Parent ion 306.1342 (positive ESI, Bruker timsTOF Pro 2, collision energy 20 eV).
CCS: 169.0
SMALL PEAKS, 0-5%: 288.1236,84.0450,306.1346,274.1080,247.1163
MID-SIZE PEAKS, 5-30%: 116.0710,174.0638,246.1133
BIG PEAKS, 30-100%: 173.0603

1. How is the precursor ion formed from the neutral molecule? [M+H]+
2. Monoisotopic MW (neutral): 305.1263
3. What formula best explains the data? C16H19NO5
4. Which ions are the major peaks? 288.1236 C16H18NO4+; 246.1133 C14H16NO3+; 173.0603 C11H9O2+; 116.0710 C5H10NO2+; 84.0450 C4H6NO+
5. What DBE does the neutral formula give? 8
6. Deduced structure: CCc1ccc2occ(C(=O)NC(C)(CO)C(=O)OC)c2c1
